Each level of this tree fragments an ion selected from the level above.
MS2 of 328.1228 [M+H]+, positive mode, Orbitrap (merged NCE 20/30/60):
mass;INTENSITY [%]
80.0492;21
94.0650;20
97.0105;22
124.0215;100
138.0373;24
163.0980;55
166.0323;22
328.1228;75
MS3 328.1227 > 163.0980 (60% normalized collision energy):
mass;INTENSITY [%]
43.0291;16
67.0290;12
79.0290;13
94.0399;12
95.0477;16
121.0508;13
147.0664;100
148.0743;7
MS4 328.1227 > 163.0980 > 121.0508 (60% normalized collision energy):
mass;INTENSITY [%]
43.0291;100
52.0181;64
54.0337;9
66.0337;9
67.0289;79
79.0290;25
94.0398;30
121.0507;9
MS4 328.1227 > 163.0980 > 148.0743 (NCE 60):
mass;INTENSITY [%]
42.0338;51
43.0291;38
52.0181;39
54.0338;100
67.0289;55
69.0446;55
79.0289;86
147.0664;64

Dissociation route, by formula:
C16H18N5OS+ -(C8H7NOS)-> C8H11N4+ -(C3H6)-> C5H5N4+
C16H18N5OS+ -(C8H7NOS)-> C8H11N4+ -(CH3)-> C7H8N4+
Q: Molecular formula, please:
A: C16H17N5OS
Q: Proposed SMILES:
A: CC(C)c1nnc2ccc(SCC(=O)Nc3ccccc3)nn12
